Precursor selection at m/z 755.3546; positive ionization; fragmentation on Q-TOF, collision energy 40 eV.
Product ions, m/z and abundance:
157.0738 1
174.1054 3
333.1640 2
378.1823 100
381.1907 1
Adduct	[2M+H]+
Precursor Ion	C44H47N6O6+
Formula	C22H23N3O3
Smiles	COc1ccc(OC)c(C2CC2C(=O)NCc2ncc(-c3ccccc3)[nH]2)c1
Name	2-(2,5-dimethoxyphenyl)-N-[(5-phenyl-1H-imidazol-2-yl)methyl]cyclopropane-1-carboxamide
